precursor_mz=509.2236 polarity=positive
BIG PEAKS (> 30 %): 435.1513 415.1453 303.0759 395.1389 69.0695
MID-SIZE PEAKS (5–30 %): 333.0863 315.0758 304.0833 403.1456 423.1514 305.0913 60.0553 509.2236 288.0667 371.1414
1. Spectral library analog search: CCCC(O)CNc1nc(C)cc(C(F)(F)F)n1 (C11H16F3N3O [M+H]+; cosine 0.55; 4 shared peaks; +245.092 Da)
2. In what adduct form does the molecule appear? [M+H]+
3. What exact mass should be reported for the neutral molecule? 508.2165
4. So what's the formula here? C24H31ClF2N6O2
5. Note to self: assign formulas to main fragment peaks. 435.1513 C20H22ClF2N6O+, 423.1514 C19H22ClF2N6O+, 315.0758 C14H12ClN6O+, 303.0759 C13H12ClN6O+, 69.0695 C5H9+
6. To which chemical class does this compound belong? Benzimidazoles
7. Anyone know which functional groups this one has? alcohol; aniline nitrogen; benzene ring; piperidine; imidazole; pyrimidine; aryl chloride
8. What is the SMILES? CC1CN(c2ncc(Cl)c(Nc3ccc4c(c3)n(CCC(C)(C)O)c(=O)n4C)n2)CC(C)C1(F)F
9. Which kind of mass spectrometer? Orbitrap ID-X
10. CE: NCE 45%
